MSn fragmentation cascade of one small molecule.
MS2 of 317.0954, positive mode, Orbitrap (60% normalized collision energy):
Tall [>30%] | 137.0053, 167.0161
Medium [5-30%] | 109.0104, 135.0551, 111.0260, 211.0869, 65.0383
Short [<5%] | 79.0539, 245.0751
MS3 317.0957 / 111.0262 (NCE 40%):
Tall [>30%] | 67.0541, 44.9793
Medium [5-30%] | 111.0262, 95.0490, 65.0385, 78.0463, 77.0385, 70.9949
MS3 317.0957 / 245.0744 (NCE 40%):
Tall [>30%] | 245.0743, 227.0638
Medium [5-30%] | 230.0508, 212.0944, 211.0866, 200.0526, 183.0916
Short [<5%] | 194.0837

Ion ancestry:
C16H17N2O3S+, minus C10H10N2O3 gives C6H7S+
C16H17N2O3S+, minus C3H4O2 gives C13H13N2OS+
ADDUCT: [M+H]+
FORMULA: C16H16N2O3S
SMILES: CC(=O)Nc1cccc(NC(=O)c2cc3c(s2)CCOC3)c1
NAME: N-(3-acetamidophenyl)-4H,6H,7H-thieno[3,2-c]pyran-2-carboxamide
